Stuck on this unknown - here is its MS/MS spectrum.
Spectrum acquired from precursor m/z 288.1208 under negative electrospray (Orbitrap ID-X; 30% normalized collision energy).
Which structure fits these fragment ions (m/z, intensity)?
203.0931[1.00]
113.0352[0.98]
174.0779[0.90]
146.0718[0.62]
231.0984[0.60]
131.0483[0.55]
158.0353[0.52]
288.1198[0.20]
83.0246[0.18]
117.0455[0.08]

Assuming [M-H]-, what neutral mass results? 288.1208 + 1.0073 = 289.1281 Da.
Mass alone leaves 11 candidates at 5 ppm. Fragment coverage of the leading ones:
C12H23N3OS2 -0.6 ppm, 33%
C12H15N7O2 -2.2 ppm, 100%
C7H15F4N7O +2.3 ppm, 81%
Formula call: C12H15N7O2 | -2.2 ppm | RDBE 9
Peak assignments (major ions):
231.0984 C10H11N6O-, loss of C2H3NO
174.0779 C8H8N5-, loss of C4H6N2O2
117.0455 C7H5N2-, loss of C5H9N5O2
113.0352 C4H5N2O2-, loss of C8H9N5
83.0246 C3H3N2O-, loss of C9H11N5O
This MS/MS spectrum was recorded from Cn1nnnc1-c1cccc(NC(=O)CNC(=O)CN)c1, which has the formula C12H15N7O2.
